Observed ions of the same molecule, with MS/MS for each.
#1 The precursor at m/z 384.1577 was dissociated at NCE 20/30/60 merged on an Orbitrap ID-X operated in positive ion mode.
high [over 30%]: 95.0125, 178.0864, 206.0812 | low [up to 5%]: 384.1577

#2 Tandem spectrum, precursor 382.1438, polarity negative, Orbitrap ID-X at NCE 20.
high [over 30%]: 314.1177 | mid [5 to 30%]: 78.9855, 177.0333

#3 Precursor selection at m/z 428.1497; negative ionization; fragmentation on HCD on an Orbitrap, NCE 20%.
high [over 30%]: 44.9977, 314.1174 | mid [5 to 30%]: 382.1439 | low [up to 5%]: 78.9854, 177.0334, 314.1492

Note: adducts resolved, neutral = 383.1504 from 384.1577 as [M+H]+, 383.1511 from 382.1438 as [M-H]-, 383.1515 from 428.1497 as [M+HCOO]-.
What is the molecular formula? C17H25N3O5S. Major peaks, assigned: from the [M+H]+ precursor, 206.0812 C11H12NO3+; 178.0864 C10H12NO2+; 95.0125 C5H3O2+. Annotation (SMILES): O=C(NCCN1CCS(=O)(=O)CC1)C1CCCCN1C(=O)c1ccco1.
